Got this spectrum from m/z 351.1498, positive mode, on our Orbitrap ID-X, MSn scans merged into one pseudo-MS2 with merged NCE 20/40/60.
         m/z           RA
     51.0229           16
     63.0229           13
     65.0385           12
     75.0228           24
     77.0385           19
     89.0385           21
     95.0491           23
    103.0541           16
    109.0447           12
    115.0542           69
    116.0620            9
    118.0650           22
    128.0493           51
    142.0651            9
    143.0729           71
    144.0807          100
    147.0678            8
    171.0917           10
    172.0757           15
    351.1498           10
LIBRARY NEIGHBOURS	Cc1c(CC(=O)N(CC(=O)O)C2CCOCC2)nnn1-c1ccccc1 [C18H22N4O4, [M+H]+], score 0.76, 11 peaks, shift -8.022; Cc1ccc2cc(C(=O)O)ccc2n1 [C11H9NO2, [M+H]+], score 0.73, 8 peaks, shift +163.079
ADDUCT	[M+H]+
CANDIDATE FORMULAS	C13H20F6N2O2 (-1.1 ppm), C21H19FN2O2 (-1.5 ppm), C14H24F5O2P (-2.5 ppm), C12H22N4O8 (-3.5 ppm), C16H22N4O3S (+3.6 ppm); 34 CHNOPSFCl formulas within 5 ppm
FORMULA	C21H19FN2O2
SMILES	Cc1cc(C(=O)N2CCC(O)(c3ccc(F)cc3)C2)c2ccccc2n1
